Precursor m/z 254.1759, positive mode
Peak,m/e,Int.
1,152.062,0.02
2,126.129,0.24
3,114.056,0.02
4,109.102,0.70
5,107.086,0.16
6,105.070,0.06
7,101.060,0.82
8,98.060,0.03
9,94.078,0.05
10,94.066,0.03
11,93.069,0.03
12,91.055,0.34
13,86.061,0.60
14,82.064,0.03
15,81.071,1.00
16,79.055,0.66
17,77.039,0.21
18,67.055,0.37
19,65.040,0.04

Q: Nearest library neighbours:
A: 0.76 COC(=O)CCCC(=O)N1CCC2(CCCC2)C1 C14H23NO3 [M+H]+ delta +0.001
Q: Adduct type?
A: [M+H]+
Q: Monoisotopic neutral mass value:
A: 253.1678
Q: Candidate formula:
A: C14H23NO3
Q: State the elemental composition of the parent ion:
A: C14H24NO3+
Q: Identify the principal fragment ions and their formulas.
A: 109.102 C8H13+; 101.060 C5H9O2+; 81.071 C6H9+
Q: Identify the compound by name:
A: methyl 4-({spiro[2.5]octan-1-yl}carbamoyl)butanoate
Q: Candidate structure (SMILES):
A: COC(=O)CCCC(=O)NC1CC12CCCCC2
Q: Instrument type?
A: Bruker timsTOF Pro 2
Q: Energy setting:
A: 60 eV
Q: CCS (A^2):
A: 159.8
